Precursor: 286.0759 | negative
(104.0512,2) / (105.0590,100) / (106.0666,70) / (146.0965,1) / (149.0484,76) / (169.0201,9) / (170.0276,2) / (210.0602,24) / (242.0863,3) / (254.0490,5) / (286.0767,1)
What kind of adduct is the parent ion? [M-H]-
MONOISOTOPIC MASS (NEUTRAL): 287.0827
Possible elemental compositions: C7H16Cl2FN7 (+1.2 ppm), C12H17NO5S (+1.5 ppm), C8H16F2N3O4P (-5.1 ppm), C8H17NO10 (-7.2 ppm), C18H10FN3 (-9.4 ppm); 35 CHNOPSFCl formulas within 10 ppm
Molecular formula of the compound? C12H17NO5S
Which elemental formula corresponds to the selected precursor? C12H16NO5S-
Resolved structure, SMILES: COC(C)CS(=O)(=O)Nc1ccc(C(=O)O)c(C)c1
MS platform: Bruker timsTOF Pro 2
Energy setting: 40 eV
Collision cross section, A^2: 163.9
